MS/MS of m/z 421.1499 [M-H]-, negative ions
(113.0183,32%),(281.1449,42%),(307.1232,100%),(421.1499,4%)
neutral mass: 422.1559
formula: C18H26N6O2S2
precursor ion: C18H25N6O2S2-
fragments: 307.1232 C14H19N4O2S-, 281.1449 C13H21N4OS-, 113.0183 C4H5N2S-
rdbe: 9
smiles: Cc1cnc(NC(=O)NCC2CCCC(CNC(=O)Nc3ncc(C)s3)C2)s1
instrument: Bruker timsTOF Pro 2
collision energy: 20 eV
ccs: 204.2
